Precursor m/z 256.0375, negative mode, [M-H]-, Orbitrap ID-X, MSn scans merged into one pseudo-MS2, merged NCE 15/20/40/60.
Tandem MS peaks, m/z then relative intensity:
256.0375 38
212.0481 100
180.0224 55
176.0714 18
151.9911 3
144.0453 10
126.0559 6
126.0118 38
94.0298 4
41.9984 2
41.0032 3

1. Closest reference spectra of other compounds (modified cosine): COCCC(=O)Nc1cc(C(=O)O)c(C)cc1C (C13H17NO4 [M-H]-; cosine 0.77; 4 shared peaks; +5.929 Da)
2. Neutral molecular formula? C11H12ClNO4
3. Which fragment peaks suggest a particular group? 41.9984 = cyanate
4. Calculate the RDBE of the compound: 6
5. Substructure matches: carboxylic acid; amide; methoxy; benzene ring; aryl chloride
6. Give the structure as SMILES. O=C(O)c1cc(NC(=O)C(C)OC)ccc1Cl
